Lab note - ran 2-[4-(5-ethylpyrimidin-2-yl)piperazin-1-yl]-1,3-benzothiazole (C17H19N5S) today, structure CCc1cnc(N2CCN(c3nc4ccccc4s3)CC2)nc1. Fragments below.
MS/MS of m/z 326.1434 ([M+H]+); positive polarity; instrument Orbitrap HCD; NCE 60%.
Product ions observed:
[108.0807  0.06, 109.0106  0.07, 109.0759  0.02 = C6H9N2+, 117.0572  0.03, 123.0916  0.06, 124.0868  0.03 = C6H10N3+, 125.0708  0.06, 135.0790  0.12 = C7H9N3+, 136.0215  0.12 = C7H6NS+, 148.0868  0.03 = C8H10N3+, 150.0372  0.18, 150.1024  1.00 = C8H12N3+, 161.0947  0.06 = C9H11N3+, 176.1182  0.20 = C10H14N3+, 177.0481  0.63 = C9H9N2S+, 203.0638  0.03 = C11H11N2S+]
